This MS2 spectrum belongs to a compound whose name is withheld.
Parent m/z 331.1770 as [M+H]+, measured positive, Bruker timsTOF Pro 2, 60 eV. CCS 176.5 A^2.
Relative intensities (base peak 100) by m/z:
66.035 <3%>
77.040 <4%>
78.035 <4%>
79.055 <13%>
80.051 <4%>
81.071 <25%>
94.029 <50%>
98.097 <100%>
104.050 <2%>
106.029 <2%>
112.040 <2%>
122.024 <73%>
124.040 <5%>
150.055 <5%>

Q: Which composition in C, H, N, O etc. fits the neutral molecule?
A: C17H22N4O3
Q: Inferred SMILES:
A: CCOc1ncccc1-c1nc(C2(NC(C)=O)CCCCC2)no1
